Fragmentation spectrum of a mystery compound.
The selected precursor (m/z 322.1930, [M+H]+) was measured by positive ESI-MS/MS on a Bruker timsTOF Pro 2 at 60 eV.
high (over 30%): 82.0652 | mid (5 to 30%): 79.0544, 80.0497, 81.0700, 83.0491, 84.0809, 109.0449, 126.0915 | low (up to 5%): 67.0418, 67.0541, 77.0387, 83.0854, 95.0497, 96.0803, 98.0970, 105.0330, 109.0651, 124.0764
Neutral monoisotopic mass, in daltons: 321.1853
Parent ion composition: C17H25FN3O2+
Give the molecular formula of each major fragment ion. 109.0449 C7H6F+, 82.0652 C5H8N+, 81.0700 C6H9+
What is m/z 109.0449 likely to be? C7H6F+
The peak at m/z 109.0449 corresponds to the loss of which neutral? C10H19N3O2
Any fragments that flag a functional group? 109.0449 = fluorobenzyl, 84.0809 = tetrahydropyridinium (piperidine type), 77.0387 = phenyl
Give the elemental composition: C17H24FN3O2
Rings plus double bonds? 7
Which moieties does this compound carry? amide, urea, benzene ring, piperidine, aryl fluoride
Structure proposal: NC(=O)CC1CCN(C(=O)NCCCc2cccc(F)c2)CC1
